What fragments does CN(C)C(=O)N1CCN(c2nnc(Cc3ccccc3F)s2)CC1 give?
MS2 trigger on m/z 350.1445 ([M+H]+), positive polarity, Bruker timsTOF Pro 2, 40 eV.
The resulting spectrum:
"72.0447","96" [C3H6NO+]
"109.0456","79" [C7H6F+]
"113.0177","3"
"134.0409","3"
"135.0482","5"
"136.0562","8"
"177.0827","2"
"193.0231","24" [C9H6FN2S+]
"209.0550","10"
"236.0656","35" [C11H11FN3S+]
"250.0816","2" [C12H13FN3S+]
"262.0442","5" [C12H9FN3OS+]
"262.0814","24" [C13H13FN3S+]
"263.0780","16" [C12H12FN4S+]
"293.1234","7"
"305.0873","100" [C14H14FN4OS+]
"307.0852","8"
CCS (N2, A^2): 179.7
